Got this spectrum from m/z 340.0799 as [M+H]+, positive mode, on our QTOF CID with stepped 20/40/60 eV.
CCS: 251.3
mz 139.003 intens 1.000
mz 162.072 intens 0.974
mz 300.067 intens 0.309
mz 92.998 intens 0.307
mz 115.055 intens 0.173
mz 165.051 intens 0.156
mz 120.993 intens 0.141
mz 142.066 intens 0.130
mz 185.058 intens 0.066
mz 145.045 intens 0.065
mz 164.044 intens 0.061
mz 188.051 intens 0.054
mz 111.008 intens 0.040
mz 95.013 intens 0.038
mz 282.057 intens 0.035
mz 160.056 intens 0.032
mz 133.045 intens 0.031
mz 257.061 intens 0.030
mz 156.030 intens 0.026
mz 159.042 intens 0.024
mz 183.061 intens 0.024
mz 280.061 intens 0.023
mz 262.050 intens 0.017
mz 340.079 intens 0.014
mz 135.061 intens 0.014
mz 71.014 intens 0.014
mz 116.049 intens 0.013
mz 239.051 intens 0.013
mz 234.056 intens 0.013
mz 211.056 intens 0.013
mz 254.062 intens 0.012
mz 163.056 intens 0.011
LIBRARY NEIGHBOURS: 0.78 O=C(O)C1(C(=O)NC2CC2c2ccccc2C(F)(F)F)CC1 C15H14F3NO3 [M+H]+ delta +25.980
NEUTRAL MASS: 339.0718
CANDIDATE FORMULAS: C9H18ClF3N3O3P (0.0 ppm), C16H12F3NO4 (+2.3 ppm), C14H12ClF2N5O (+8.2 ppm); 92 CHNOPSFCl formulas within 10 ppm
FORMULA: C16H12F3NO4
SMILES: O=C(O)c1coc(C(=O)NC2CC2c2ccccc2C(F)(F)F)c1
NAME: 5-({2-[2-(trifluoromethyl)phenyl]cyclopropyl}carbamoyl)furan-3-carboxylic acid
